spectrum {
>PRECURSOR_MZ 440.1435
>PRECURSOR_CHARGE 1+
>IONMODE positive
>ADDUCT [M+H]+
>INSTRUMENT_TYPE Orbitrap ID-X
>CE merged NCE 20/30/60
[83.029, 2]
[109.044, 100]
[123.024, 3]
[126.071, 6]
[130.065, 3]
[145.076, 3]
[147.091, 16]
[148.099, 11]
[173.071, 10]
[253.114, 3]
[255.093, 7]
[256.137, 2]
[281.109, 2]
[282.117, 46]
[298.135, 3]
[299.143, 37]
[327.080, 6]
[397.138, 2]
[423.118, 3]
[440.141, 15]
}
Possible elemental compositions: C23H22FN3O3S (-0.8 ppm), C16H28ClFN5O2PS (-2.7 ppm), C23H20ClF2N5 (-3.0 ppm), C14H22F5N3O7 (-3.6 ppm), C10H28Cl2N9O4P (-3.8 ppm); 112 CHNOPSFCl formulas within 5 ppm
Anyone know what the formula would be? C23H22FN3O3S
Q: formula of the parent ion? C23H23FN3O3S+
Notable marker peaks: 109.044 = fluorobenzyl
Present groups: aniline nitrogen; sulfonamide; urea; benzene ring; aryl fluoride
What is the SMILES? C(NC(=O)Nc1ccc2c(c1)N(S(=O)(=O)c1ccccc1)CCC2)c1ccc(F)cc1
